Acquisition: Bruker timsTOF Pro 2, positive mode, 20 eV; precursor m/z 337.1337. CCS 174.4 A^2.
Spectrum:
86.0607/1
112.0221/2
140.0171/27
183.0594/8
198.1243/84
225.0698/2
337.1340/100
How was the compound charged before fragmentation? [M+H]+. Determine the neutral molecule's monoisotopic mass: 336.1256. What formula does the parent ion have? C15H21N4O3S+. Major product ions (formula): 198.1243 C9H16N3O2+; 183.0594 C8H11N2OS+; 140.0171 C6H6NOS+. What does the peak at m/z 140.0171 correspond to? C6H6NOS+. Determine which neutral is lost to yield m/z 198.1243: C6H5NOS. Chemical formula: C15H20N4O3S. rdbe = 8. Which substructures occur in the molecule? amide; morpholine; thiazole. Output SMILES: Cc1nc(CC(=O)N2CCOC(c3nnc(C(C)C)o3)C2)cs1. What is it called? 2-(2-methyl-1,3-thiazol-4-yl)-1-{2-[5-(propan-2-yl)-1,3,4-oxadiazol-2-yl]morpholin-4-yl}ethan-1-one.
